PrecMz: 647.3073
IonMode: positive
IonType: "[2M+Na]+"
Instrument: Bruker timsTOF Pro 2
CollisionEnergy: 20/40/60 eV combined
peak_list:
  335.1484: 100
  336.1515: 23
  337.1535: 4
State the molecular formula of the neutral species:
C17H20N4O2
Precursor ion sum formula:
C34H40N8NaO4+
Label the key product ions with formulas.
335.1484 C17H20N4NaO2+
